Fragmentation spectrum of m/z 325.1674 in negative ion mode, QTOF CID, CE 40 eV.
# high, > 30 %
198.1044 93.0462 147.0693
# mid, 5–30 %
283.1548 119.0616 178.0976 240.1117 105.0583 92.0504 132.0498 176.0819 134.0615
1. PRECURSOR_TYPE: [M-H]-
2. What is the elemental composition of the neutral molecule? C18H22N4O2
3. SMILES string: CCCNC(=O)c1ccc(NCc2cccc(NC(C)=O)c2)nc1
